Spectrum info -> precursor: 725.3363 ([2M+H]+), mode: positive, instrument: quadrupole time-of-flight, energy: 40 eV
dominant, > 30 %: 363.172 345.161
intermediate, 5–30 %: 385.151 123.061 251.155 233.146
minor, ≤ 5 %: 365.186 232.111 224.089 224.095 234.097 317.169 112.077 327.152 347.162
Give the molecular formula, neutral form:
C19H23FN2O4
Exam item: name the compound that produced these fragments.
1-(4-{[(3-fluoro-4-methylphenyl)methyl]carbamoyl}piperidine-1-carbonyl)cyclopropane-1-carboxylic acid
Write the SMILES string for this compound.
Cc1ccc(CNC(=O)C2CCN(C(=O)C3(C(=O)O)CC3)CC2)cc1F
